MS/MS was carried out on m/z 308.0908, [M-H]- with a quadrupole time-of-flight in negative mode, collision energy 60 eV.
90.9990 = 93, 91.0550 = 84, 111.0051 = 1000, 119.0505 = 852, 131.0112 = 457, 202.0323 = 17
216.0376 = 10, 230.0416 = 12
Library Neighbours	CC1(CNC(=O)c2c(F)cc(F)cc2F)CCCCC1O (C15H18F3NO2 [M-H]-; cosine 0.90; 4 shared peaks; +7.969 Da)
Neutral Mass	309.0977
Formula	C16H14F3NO2
Precursor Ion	C16H13F3NO2-
Fragments	131.0112 C6H2F3-; 119.0505 C8H7O-; 111.0051 C6HF2-
Smiles	CC(c1cccc(O)c1)N(C)C(=O)c1ccc(F)c(F)c1F
